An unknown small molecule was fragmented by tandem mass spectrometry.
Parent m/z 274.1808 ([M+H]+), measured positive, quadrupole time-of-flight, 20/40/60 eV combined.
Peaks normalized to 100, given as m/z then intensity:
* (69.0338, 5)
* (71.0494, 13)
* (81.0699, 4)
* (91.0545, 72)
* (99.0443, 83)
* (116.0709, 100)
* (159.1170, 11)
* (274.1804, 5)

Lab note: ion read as [M+H]+, so M = 274.1808 - 1.0073 = 273.1735 Da.
Neutral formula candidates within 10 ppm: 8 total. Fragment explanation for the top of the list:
C14H24FNO3 -1.8 ppm, 71%
C17H23NO2 +2.4 ppm, 100%
C10H20FN7O +8.0 ppm, 100%
C14H27NO2S -10.0 ppm, 71%
Fragment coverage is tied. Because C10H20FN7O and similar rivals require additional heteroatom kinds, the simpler C17H23NO2 is chosen (+2.4 ppm; RDBE 7).
Fragment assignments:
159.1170 C12H15+, loss of C5H9NO2
116.0709 C5H10NO2+, loss of C12H14
99.0443 C5H7O2+, loss of C12H17N
91.0545 C7H7+, loss of C10H17NO2; benzyl/tropylium
81.0699 C6H9+, loss of C11H15NO2
71.0494 C4H7O+, loss of C13H17NO
69.0338 C4H5O+, loss of C13H19NO
Fragmentation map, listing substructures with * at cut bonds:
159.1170 *C1(Cc2ccccc2)CCCC1
116.0709 *NC(=O)C1CCOC1
99.0443 *C(=O)C1CCOC1
91.0545 *Cc1ccccc1
So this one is N-(1-benzylcyclopentyl)oxolane-3-carboxamide, C17H23NO2, with SMILES O=C(NC1(Cc2ccccc2)CCCC1)C1CCOC1.
